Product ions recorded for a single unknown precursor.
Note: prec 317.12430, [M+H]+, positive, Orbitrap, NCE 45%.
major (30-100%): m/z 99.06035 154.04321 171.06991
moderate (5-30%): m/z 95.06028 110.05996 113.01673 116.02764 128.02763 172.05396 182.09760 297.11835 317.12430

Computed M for [M+H]+: 317.12430 - 1.0073 = 316.1170
Searched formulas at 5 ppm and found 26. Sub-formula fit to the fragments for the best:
C13H18F2N4OS +0.3 ppm, 100%
C11H20F3N2O3P +2.1 ppm, 97%
C10H16F4N4O3 +3.7 ppm, 86%
C16H17FN4S +3.9 ppm, 90%
C11H23F2N2O2PS -5.0 ppm, 94%
C13H18F2N4OS is favoured by the fragmentation data (+0.3 ppm; RDBE 6).
Subformula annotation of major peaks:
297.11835 C13H18FN4OS+, loss of hydrogen fluoride (FH)
171.06991 C6H11N4S+, loss of C7H8F2O
154.04321 C6H8N3S+, loss of C7H11F2NO
128.02763 C4H6N3S+, loss of C9H13F2NO
116.02764 C3H6N3S+, loss of C10H13F2NO
113.01673 C4H5N2S+, loss of C9H14F2N2O
110.05996 C6H8NO+, loss of C7H11F2N3S
99.06035 C6H8F+, loss of C7H11FN4OS
95.06028 C5H7N2+, loss of C8H12F2N2OS
Substructures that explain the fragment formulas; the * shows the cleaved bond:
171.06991 *NC1CN(c2nnc(C)s2)C1
154.04321 *C1CN(c2nnc(C)s2)C1
116.02764 *N(*)c1nnc(C)s1
Solution: 4,4-Difluoro-N-[1-(5-methyl-1,3,4-thiadiazol-2-yl)azetidin-3-yl]cyclohexane-1-carboxamide (C13H18F2N4OS), SMILES Cc1nnc(N2CC(NC(=O)C3CCC(F)(F)CC3)C2)s1.
